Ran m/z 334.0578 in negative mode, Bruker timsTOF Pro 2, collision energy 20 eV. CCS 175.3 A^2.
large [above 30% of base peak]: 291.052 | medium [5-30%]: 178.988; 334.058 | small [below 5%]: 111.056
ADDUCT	[M-H]-
CANDIDATE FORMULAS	C13H13ClF3N3O2 (+0.7 ppm), C16H15ClFN3S (-2.5 ppm), C12H18Cl2F3NO2 (-4.8 ppm), C12H19ClN3O2PS (+8.0 ppm); 83 CHNOPSFCl formulas within 10 ppm
FORMULA	C13H13ClF3N3O2
PRECURSOR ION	C13H12ClF3N3O2-
FRAGMENTS	291.052 C12H11ClF3N2O-; 178.988 C7H3ClF3-; 111.056 C5H7N2O-
GROUPS	amide, urea, benzene ring, pyrrolidine, trifluoromethyl, aryl chloride
SMILES	NC(=O)N1CCC(NC(=O)c2cc(Cl)cc(C(F)(F)F)c2)C1
